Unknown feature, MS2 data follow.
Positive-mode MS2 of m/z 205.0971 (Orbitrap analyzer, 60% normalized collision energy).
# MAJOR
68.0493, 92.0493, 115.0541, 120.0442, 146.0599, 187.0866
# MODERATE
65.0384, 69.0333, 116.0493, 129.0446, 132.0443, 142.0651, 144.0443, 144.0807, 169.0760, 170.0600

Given [M+H]+, one obtains M = 205.0971 - 1.0073 = 204.0898 Da.
Within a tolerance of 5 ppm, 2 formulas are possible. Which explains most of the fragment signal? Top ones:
C11H12N2O2 -0.3 ppm, 92%
C6H13ClN6 +3.9 ppm, 17%
Unlike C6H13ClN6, C11H12N2O2 can explain m/z 187.0866, namely as C11H11N2O+.
Formula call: C11H12N2O2 | -0.3 ppm | RDBE 7
Formulas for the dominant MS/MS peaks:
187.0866 C11H11N2O+, loss of water (H2O)
170.0600 C11H8NO+, loss of H5NO
169.0760 C11H9N2+, loss of two waters (H4O2)
142.0651 C10H8N+, loss of CH5NO2
129.0446 C8H5N2+, loss of C3H8O2
Which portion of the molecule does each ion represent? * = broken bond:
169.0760 *CCCc1nc(*)c2ccccc2n1
129.0446 *c1nc(*)c2ccccc2n1
Biosynthetic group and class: Alkaloids / Anthranilic acid alkaloids / Quinazoline alkaloids
Everything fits Pegamine, C11H12N2O2, SMILES OCCCc1nc(O)c2ccccc2n1.
